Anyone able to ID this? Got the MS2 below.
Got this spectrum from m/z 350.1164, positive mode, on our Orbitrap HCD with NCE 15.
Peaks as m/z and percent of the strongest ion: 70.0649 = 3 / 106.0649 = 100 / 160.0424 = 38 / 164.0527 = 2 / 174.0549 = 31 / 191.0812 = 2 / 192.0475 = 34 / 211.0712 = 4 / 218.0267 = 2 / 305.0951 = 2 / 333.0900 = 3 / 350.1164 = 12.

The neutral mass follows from [M+H]+ as 350.1164 - 1.0073 = 349.1091 Da.
Against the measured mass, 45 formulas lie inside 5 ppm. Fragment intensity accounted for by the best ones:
C16H19N3O4S -1.4 ppm, 100%
C10H20N7O3PS +1.5 ppm, 96%
C15H22F2NO2PS +4.1 ppm, 96%
Fragment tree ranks C16H19N3O4S first (-1.4 ppm, RDBE 9).
Taking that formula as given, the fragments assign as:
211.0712 C9H11N2O4+, loss of C7H9NS
192.0475 C10H10NOS+, loss of C6H10N2O3
174.0549 C10H8NO2+, loss of C6H12N2O2S
160.0424 C6H10NO2S+, loss of C10H10N2O2
106.0649 C7H8N+, loss of C9H12N2O4S
70.0649 C4H8N+, loss of C12H12N2O4S
Substructure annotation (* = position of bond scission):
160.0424 *C1SC(C)(C)C(C(=O)O)N1*
106.0649 *C(N)c1ccccc1
Biosynthetic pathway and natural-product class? Amino acids and Peptides > β-lactams
It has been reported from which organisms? Streptomyces niveus, Streptomyces koyangensis, among others
So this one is Ampicillin, C16H19N3O4S, with SMILES c1ccccc1C(N)C(=O)NC1C(=O)N2C1SC(C)(C)C2C(=O)O.
